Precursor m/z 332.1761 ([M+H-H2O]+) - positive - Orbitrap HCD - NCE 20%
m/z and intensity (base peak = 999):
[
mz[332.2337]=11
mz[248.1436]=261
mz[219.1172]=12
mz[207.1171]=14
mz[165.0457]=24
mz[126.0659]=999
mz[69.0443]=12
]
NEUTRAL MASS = 349.1790
PRECURSOR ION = C21H22N3O+
FRAGMENTS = 248.1436 C18H18N+, 126.0659 C5H8N3O+
FORMULA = C21H23N3O2
RDBE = 12
GROUPS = alcohol; tertiary amine; benzene ring; piperidine
SMILES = Cc1noc(CN2CCC(O)(c3ccc(-c4ccccc4)cc3)CC2)n1
